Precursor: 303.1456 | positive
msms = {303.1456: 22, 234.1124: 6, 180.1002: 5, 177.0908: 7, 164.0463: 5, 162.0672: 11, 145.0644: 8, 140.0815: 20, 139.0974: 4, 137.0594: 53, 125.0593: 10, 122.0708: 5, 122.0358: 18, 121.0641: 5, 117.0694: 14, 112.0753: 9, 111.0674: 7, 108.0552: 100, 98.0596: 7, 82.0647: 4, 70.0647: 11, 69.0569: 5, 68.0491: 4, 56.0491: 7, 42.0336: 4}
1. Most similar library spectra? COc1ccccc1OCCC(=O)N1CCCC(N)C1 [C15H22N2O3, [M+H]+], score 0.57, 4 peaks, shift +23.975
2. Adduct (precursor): [M+H]+
3. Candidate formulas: C15H18N4O3 (+1.4 ppm), C11H23FO8 (+2.1 ppm), C15H26O2S2 (+3.0 ppm), C10H19ClN8O (+4.3 ppm); 17 CHNOPSFCl formulas within 5 ppm
4. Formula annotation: C15H18N4O3
5. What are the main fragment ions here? 137.0594 C8H9O2+; 108.0552 C5H6N3+; 70.0647 C4H8N+
6. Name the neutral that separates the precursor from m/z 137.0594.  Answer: C7H10N4O
7. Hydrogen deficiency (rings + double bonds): 9
8. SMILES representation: COc1ccccc1OCC(=O)N1CC(Cn2ccnn2)C1
9. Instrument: Orbitrap ID-X
10. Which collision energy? NCE 30%
